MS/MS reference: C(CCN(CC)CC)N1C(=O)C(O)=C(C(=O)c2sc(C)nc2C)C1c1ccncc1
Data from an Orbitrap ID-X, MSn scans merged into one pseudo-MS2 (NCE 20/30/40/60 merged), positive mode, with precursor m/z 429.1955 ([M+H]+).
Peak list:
65.0385, 13 "C5H5+"; 119.0604, 87 "C7H7N2+"; 147.0918, 44 "C9H11N2+"; 187.0504, 15 "C10H7N2O2+"; 243.0764, 68 "C13H11N2O3+"
316.1657, 100 "C17H22N3O3+"; 334.1761, 13
